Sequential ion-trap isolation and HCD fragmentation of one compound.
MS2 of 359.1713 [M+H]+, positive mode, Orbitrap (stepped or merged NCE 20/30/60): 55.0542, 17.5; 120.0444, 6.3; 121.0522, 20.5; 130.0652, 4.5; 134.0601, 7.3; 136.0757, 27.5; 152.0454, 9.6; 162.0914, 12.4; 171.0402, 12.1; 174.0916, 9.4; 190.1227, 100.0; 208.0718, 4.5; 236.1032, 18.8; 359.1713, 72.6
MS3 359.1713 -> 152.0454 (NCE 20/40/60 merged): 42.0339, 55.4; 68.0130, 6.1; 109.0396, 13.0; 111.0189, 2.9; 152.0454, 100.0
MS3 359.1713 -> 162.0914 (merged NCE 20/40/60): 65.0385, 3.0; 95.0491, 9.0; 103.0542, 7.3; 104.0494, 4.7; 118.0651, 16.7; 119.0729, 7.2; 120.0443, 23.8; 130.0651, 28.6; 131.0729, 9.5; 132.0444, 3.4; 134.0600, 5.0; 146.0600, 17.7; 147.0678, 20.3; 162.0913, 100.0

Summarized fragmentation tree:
C18H23N4O4+ -(C12H17NO2)-> C6H6N3O2+
C18H23N4O4+ -(C8H11N3O3)-> C10H12NO+
- What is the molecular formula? C18H22N4O4
- SMILES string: COc1ccccc1N1CCC(NC(=O)c2cn(C)c(=O)[nH]c2=O)CC1
